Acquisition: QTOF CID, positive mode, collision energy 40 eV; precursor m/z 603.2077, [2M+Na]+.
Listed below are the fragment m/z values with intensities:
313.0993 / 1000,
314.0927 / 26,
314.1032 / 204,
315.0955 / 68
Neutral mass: 290.1089. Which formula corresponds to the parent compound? C15H18N2O2S.
